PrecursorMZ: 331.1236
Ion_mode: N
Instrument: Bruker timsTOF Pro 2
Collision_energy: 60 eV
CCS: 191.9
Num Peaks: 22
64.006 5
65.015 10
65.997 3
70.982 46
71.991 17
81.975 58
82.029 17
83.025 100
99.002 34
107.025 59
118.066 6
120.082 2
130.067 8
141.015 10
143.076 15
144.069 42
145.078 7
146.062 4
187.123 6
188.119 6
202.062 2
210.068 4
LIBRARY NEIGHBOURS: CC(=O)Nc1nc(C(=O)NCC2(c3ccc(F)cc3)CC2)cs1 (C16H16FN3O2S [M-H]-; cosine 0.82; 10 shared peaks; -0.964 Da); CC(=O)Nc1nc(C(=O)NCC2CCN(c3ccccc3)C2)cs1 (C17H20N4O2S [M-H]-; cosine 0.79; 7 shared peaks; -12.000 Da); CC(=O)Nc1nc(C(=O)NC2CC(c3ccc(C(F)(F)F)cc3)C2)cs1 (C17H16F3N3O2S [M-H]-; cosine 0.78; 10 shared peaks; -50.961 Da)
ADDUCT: [M-H]-
FORMULA: C16H20N4O2S
SMILES: CC(=O)Nc1nc(C(=O)Nc2ccc(CN(C)C)c(C)c2)cs1
